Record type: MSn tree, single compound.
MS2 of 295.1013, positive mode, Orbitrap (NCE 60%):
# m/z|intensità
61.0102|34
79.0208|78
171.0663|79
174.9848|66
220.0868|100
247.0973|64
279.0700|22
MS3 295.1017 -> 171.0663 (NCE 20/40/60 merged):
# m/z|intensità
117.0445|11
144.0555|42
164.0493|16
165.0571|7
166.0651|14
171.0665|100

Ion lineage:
C16H15N4S+ -(C7H8S)-> C9H7N4+
- Which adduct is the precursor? [M+H-H2O]+
- Top-ranked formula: C16H16N4OS
- Canonical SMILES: CSc1ccc(C(O)CNc2ncnc3ncccc23)cc1
